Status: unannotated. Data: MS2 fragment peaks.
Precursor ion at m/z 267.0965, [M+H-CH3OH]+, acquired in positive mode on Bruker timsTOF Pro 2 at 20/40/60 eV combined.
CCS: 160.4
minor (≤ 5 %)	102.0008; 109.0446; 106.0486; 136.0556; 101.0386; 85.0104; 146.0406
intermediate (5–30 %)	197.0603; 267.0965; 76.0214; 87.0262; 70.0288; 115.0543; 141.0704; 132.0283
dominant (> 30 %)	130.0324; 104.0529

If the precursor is [M+H-CH3OH]+, then M = 267.0965 + 31.0189 = 298.1154 Da.
There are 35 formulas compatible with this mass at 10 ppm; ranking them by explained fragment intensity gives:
C14H19FN2O2S +1.0 ppm, 92%
C11H20F2N2O3S -2.8 ppm, 87%
C9H22N4O3S2 +7.1 ppm, 86%
Chosen: C14H19FN2O2S. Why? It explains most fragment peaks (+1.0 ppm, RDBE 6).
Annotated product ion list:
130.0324 C5H8NOS+, loss of C8H8FN
115.0543 C9H7+, loss of C4H9FN2OS
104.0529 C4H10NS+, loss of C9H6FNO
102.0008 C3H4NOS+, loss of C10H12FN
87.0262 C4H7S+, loss of C9H9FN2O
76.0214 C2H6NS+, loss of C11H10FNO
70.0288 C3H4NO+, loss of C10H12FNS
Fragment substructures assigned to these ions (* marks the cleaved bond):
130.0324 *C(=O)N1CCSCC1
104.0529 *N1CCSCC1
87.0262 *CCSCC*
The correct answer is N-[2-(4-fluorophenyl)-2-methoxyethyl]thiomorpholine-4-carboxamide, C14H19FN2O2S, SMILES COC(CNC(=O)N1CCSCC1)c1ccc(F)cc1.
